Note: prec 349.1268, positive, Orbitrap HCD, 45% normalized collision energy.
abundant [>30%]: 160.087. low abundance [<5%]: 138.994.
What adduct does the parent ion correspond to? [M+H]+
Possible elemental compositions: C17H15F3N4O (-0.8 ppm), C12H27ClFN2O2PS (-2.4 ppm), C14H24F4OS2 (-2.7 ppm); 45 CHNOPSFCl formulas within 5 ppm
Elemental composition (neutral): C17H15F3N4O
Assign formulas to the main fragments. 160.087 C9H10N3+
Substructures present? amide; benzene ring; pyridine; imidazole; trifluoromethyl
Compound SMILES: Cn1c(CCNC(=O)c2ccc(C(F)(F)F)cc2)nc2cccnc21
Proper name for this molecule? N-(2-{3-METHYL-3H-IMIDAZO[4,5-B]PYRIDIN-2-YL}ETHYL)-4-(TRIFLUOROMETHYL)BENZAMIDE
